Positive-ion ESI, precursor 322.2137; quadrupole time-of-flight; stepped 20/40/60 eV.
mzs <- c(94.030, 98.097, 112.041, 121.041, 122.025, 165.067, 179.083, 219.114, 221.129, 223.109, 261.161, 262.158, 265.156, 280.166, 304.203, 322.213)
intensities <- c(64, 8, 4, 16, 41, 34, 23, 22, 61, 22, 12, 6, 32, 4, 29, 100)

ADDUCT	[M+H]+
NEUTRAL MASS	321.2052
PRECURSOR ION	C17H28N3O3+
FRAGMENTS	304.203 C17H26N3O2+, 265.156 C14H21N2O3+, 221.129 C12H17N2O2+, 219.114 C12H15N2O2+, 179.083 C9H11N2O2+, 165.067 C8H9N2O2+, 122.025 C6H4NO2+, 94.030 C5H4NO+
NEUTRAL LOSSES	H2O (water) to 304.203
FORMULA	C17H27N3O3
RDBE	6
GROUPS	amide, alcohol, tertiary amine, pyridine, piperazine
NAME	2-[(2R,6S)-2,6-dimethyl-4-[5-(propan-2-yloxy)pyridine-2-carbonyl]piperazin-1-yl]ethan-1-ol
SMILES	CC(C)Oc1ccc(C(=O)N2CC(C)N(CCO)C(C)C2)nc1
